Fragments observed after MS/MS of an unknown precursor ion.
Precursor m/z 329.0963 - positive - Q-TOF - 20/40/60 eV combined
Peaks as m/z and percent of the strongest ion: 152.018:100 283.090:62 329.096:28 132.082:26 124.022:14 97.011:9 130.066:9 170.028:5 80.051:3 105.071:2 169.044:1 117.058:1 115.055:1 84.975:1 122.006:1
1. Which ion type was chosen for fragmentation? [M+H]+
2. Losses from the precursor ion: CH2O2 (formic acid (or H2O + CO)) to 283.090
3. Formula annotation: C17H16N2O3S
4. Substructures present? carboxylic acid, amide, benzene ring, thiazole
5. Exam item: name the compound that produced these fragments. 2-(2-cyclopropyl-1,3-thiazole-4-carbonyl)-1,2,3,4-tetrahydroisoquinoline-3-carboxylic acid
6. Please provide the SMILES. O=C(O)C1Cc2ccccc2CN1C(=O)c1csc(C2CC2)n1
